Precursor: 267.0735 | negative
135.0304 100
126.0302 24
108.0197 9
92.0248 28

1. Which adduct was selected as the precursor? [M-H]-
2. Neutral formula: C10H12N4O5
3. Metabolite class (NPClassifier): Carbohydrates; Nucleosides
4. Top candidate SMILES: O=c1nc[nH]c2c1ncn2C1OC(CO)C(O)C1O
5. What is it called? inosine
6. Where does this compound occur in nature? Homo sapiens, Fritillaria thunbergii, among others
7. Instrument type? Orbitrap ID-X
8. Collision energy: 60% (normalized)
